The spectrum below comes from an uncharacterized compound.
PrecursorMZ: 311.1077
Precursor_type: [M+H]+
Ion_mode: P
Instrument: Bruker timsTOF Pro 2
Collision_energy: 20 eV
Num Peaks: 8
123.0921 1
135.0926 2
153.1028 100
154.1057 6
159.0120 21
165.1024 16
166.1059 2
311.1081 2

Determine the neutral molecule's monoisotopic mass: 310.0997
The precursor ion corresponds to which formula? C14H17ClFN4O+
Which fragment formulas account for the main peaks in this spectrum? 165.1024 C9H13N2O+; 159.0120 C6H5ClFN2+; 153.1028 C8H13N2O+
Propose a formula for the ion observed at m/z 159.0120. C6H5ClFN2+
Name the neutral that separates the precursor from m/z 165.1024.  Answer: C5H4ClFN2
What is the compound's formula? C14H16ClFN4O
How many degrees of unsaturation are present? 8
Substructure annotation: pyridine; pyrazole; aryl fluoride; aryl chloride
Suggested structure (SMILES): Fc1cc(Cl)cnc1NCC1CCOC1c1cnn(C)c1
